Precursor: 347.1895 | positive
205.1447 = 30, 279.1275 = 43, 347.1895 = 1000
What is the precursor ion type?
[M+H]+
Assigned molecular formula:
C18H26N4OS
Identify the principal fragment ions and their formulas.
279.1275 C13H19N4OS+
What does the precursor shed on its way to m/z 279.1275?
C5H8
Molecular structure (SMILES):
c1(N2CC3CN(C(=O)CSC4CCCC4)CC3C2)ccc(C)nn1
Instrument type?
Orbitrap ID-X
Which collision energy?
20% (normalized)
